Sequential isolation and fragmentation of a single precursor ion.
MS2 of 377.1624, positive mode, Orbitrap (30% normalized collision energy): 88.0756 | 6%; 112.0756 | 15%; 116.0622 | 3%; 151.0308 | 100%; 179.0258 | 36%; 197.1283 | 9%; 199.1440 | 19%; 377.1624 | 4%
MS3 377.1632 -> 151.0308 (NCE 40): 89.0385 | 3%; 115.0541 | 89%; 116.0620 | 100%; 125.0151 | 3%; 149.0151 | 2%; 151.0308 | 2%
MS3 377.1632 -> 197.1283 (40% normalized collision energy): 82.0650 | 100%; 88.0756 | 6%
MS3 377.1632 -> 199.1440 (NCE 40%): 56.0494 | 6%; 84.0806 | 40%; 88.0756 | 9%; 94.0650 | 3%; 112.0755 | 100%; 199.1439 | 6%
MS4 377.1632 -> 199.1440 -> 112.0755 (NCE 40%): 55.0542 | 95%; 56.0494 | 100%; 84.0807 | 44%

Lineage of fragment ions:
C20H26ClN2O3+ -(C11H18N2O3)-> C9H8Cl+
C20H26ClN2O3+ -(C10H9ClO)-> C10H17N2O2+
C20H26ClN2O3+ -(C10H7ClO)-> C10H19N2O2+ -(C4H9NO)-> C6H10NO+
1. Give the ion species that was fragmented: [M+H-H2O]+
2. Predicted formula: C20H27ClN2O4
3. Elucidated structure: CCC(O)(C(=O)N1CCC(C(=O)N2CCOCC2)CC1)c1cccc(Cl)c1
